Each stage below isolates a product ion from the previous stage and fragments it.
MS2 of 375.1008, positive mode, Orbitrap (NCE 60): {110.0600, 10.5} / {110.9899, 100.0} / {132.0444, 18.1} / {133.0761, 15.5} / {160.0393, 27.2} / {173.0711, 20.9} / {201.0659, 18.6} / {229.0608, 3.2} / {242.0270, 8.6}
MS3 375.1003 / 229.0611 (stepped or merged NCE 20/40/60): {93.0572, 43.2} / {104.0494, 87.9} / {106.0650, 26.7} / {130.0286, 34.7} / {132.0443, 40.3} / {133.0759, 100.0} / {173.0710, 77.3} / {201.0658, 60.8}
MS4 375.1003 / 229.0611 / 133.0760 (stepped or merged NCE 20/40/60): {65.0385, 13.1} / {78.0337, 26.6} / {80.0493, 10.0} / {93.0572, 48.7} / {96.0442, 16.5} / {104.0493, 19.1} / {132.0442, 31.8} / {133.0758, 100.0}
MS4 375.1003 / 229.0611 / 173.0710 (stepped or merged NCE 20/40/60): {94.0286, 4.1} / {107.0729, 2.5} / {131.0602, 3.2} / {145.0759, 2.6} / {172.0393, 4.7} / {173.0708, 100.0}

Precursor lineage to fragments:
C18H19N2O5S+, minus C6H10O2S gives C12H9N2O3+, minus C4O3 gives C8H9N2+
C18H19N2O5S+, minus C6H10O2S gives C12H9N2O3+, minus C2O2 gives C10H9N2O+
Question: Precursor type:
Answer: [M+H]+
Question: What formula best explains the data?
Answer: C18H18N2O5S
Question: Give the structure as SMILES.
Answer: O=C(C1=C(O)C(=O)N(CCOCCO)C1c1ccccn1)c1cccs1
